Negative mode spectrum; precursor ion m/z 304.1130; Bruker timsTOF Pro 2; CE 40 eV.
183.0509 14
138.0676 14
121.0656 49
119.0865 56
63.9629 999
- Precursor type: [M-H]-
- What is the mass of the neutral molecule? 305.1198
- Predicted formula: C15H19N3O2S
- DBE: 8
- Which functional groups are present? sulfone, benzene ring
- Resolved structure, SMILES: O=S(=O)(Cc1cc(C)cc(C)c1)Cc1nc(C2CC2)n[nH]1
